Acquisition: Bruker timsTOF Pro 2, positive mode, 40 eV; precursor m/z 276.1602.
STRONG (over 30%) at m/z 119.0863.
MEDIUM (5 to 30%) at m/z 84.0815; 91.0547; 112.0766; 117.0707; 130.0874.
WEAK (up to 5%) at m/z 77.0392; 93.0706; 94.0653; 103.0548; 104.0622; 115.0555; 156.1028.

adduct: [M+H]+
neutral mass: 275.1521
precursor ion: C16H22NO3+
fragments: 119.0863 C9H11+, 117.0707 C9H9+, 91.0547 C7H7+
diagnostic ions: 91.0547 = benzyl/tropylium; 84.0815 = tetrahydropyridinium (piperidine type)
formula: C16H21NO3
rdbe: 7
groups: carboxylic acid, amide, benzene ring, piperidine
smiles: Cc1cccc(C(C)C(=O)N2CCC(C(=O)O)CC2)c1
